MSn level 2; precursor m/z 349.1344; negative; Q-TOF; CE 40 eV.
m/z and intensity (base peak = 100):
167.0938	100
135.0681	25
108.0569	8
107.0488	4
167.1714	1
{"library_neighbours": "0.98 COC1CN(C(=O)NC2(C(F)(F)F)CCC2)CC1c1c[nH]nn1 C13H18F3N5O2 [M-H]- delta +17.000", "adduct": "[M-H]-", "formula": "C16H22N4O3S", "precursor_ion": "C16H21N4O3S-", "fragments": "167.0938 C7H11N4O-; 135.0681 C6H7N4-; 108.0569 C5H6N3-", "smiles": "COC1CN(S(=O)(=O)Cc2c(C)cccc2C)CC1c1c[nH]nn1"}
